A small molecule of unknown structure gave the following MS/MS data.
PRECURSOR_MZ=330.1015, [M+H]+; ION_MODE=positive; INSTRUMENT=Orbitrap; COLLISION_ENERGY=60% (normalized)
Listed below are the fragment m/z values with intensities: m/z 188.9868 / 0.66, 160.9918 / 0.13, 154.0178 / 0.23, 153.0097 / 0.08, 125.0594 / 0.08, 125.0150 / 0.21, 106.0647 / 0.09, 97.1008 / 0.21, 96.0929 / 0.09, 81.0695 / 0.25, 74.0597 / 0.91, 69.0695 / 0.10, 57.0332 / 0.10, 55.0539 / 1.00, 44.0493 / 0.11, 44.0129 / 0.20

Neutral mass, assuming [M+H]+: 330.1015 - 1.0073 = 329.0942 Da.
Taking C16H21Cl2NO2 from the 29 candidates at 5 ppm (-2.2 ppm error, RDBE 6).
Assigned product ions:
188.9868 C8H7Cl2O+, loss of C8H15NO
97.1008 C7H13+, loss of C9H9Cl2NO2
81.0695 C6H9+, loss of C10H13Cl2NO2
74.0597 C3H8NO+, loss of C13H14Cl2O
55.0539 C4H7+, loss of C12H15Cl2NO2
Which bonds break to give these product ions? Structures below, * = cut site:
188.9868 *C(C)Oc1ccc(Cl)cc1Cl
97.1008 *C1CCCCC1C
81.0695 *C1CCCCC1*
74.0597 *NC(=O)C(*)C
The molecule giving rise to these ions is CC(Oc1ccc(Cl)cc1Cl)C(=O)NC1CCCCC1C (C16H21Cl2NO2).
